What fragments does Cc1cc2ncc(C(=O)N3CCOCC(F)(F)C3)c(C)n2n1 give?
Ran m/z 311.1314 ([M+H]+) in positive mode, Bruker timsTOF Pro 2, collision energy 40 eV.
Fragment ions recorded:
{"ions": {"78.0343": 2, "105.0454": 5, "119.0604": 10, "120.0593": 3, "138.0732": 3, "146.0715": 37, "174.0665": 100, "176.0819": 3}}
CCS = 168.3
